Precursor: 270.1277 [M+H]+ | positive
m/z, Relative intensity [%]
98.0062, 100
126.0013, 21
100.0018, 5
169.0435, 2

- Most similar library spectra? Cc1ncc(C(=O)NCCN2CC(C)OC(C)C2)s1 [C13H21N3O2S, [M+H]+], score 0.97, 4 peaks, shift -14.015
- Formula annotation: C12H19N3O2S
- What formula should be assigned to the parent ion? C12H20N3O2S+
- Key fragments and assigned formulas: 126.0013 C5H4NOS+, 98.0062 C4H4NS+
- Annotation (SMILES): Cc1ncc(C(=O)NCCN2CCOCC2C)s1
- MS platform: Bruker timsTOF Pro 2
- Which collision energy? 60 eV
- Collision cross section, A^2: 161.3
